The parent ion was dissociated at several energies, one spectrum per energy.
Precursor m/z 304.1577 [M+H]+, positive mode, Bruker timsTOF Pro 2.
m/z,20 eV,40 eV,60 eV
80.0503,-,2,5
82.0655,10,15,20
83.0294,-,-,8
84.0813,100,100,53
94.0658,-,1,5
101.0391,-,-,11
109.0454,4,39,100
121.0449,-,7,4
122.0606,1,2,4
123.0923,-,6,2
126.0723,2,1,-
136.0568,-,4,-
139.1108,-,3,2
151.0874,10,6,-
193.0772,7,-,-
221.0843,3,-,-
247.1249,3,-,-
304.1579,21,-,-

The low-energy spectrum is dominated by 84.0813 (C5H10N+), the high-energy spectrum by 109.0454 (C7H6F+).
fragments	109.0454 C7H6F+; 84.0813 C5H10N+; 82.0655 C5H8N+
formula	C15H18FN5O
smiles	O=C(NCc1ccccc1F)c1cn(C2CCNCC2)nn1
name	N-[(2-fluorophenyl)methyl]-1-(piperidin-4-yl)-1H-1,2,3-triazole-4-carboxamide
